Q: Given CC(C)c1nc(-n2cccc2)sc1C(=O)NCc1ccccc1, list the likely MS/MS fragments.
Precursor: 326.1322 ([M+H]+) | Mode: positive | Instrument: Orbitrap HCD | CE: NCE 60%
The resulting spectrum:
58.9949,2
65.0384,4
68.0493,5 "C4H6N+"
91.0540,100 "C7H7+"
93.0446,5
99.0261,6
110.0058,4
143.0855,7
151.0323,4 "C7H7N2S+"
177.0481,20 "C9H9N2S+"
178.0559,18 "C9H10N2S+"
193.0795,9 "C10H13N2S+"
